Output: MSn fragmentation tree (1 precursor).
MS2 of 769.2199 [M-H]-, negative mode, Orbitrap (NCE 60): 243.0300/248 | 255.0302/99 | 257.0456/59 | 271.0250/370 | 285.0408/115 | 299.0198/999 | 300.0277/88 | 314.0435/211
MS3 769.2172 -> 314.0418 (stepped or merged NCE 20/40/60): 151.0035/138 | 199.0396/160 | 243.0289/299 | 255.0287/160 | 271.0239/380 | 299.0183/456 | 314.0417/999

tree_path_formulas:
C34H41O20- -(C18H31O13)-> C16H10O7-
{"formula": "C34H42O20", "smiles": "COc1cc(-c2oc3cc(O)cc(O)c3c(=O)c2OC2OC(COC3OC(C)C(O)C(O)C3O)C(O)C(O)C2OC2OC(C)C(O)C(O)C2O)ccc1O", "name": "Typhaneoside"}
